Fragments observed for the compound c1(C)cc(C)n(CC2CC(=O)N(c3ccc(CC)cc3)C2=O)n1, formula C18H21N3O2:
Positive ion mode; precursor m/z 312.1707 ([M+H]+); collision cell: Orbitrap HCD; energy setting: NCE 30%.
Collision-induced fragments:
97.0756 / 36%
124.1116 / 2%
188.0705 / 5%
188.1069 / 3%
216.1019 / 100%
312.1708 / 5%
